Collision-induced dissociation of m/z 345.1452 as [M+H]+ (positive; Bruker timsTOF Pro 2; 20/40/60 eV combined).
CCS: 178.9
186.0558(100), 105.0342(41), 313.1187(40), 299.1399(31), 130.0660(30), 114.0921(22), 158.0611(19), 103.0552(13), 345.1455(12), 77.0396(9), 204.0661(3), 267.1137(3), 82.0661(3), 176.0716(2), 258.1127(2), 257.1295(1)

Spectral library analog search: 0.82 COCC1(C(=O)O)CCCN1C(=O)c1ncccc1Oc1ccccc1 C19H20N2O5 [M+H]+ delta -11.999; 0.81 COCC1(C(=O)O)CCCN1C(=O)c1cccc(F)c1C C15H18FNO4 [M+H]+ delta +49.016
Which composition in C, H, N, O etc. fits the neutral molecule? C18H20N2O5
Peak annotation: 313.1187 C17H17N2O4+; 299.1399 C17H19N2O3+; 186.0558 C11H8NO2+; 130.0660 C9H8N+; 114.0921 C6H12NO+
Informative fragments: 77.0396 = phenyl
What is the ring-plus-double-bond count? 10
What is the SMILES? o1c(C)nc(C(=O)N2CCCC2(COC)C(=O)O)c1-c1ccccc1
Name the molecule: 2-(methoxymethyl)-1-(2-methyl-5-phenyl-1,3-oxazole-4-carbonyl)pyrrolidine-2-carboxylic acid
